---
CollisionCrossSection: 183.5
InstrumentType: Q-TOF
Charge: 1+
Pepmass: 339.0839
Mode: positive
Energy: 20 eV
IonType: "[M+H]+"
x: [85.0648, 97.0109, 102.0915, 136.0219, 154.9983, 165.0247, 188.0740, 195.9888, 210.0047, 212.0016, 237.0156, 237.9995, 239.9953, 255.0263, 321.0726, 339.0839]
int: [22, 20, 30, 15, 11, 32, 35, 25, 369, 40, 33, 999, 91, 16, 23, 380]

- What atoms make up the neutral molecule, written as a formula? C15H18N2O3S2
- Which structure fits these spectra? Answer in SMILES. O=C(CSCc1cc(-c2cccs2)on1)NC1CCOCC1
